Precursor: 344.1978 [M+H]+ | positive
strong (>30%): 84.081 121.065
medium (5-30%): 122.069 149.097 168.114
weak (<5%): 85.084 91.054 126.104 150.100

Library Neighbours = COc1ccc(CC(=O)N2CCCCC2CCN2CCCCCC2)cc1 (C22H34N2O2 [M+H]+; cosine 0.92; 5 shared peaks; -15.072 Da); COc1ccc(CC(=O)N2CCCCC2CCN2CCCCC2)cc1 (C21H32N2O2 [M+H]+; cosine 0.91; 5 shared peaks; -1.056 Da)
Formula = C19H25N3O3
Fragments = 168.114 C8H14N3O+; 149.097 C10H13O+; 121.065 C8H9O+; 84.081 C5H10N+
Smiles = c1cc(CC(C)C(=O)N2CCCCC2c2noc(C)n2)ccc1OC
Instrument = Bruker timsTOF Pro 2
Collision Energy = 40 eV
Ccs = 177.1
